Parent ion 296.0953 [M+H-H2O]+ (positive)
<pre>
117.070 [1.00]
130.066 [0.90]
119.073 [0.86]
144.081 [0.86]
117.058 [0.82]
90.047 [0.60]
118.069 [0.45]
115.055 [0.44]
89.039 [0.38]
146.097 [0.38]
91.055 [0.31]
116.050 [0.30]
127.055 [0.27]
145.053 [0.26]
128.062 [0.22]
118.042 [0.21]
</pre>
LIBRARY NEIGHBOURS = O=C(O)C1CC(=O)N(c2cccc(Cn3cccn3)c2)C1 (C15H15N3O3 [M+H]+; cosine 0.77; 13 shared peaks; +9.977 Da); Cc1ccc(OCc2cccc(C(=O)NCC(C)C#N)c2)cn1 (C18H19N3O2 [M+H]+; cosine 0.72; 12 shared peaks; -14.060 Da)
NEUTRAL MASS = 313.0984
CANDIDATE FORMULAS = C10H15F4N5S (+0.5 ppm), C14H19NO5S (+0.6 ppm), C14H16FNO6 (+7.7 ppm), C10H21ClN3O4P (+8.8 ppm); 46 CHNOPSFCl formulas within 10 ppm
FORMULA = C14H19NO5S
SMILES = COCCS(=O)(=O)Nc1cc2c(cc1C(=O)O)CCCC2
INSTRUMENT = Bruker timsTOF Pro 2
COLLISION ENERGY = 60 eV
CCS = 168.9
